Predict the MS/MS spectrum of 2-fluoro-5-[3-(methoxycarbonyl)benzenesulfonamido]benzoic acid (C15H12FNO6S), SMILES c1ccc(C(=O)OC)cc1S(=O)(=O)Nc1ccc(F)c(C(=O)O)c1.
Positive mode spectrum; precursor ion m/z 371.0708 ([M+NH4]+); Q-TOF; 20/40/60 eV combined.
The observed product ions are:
1) [336.034,100.0] C15H11FNO5S+
2) [138.036,42.2] C7H5FNO+
3) [137.027,38.2]
4) [109.033,27.3]
5) [155.040,18.6]
6) [155.036,8.1]
7) [83.029,6.8]
8) [104.027,5.0]
9) [155.047,4.2]
10) [111.050,3.9]
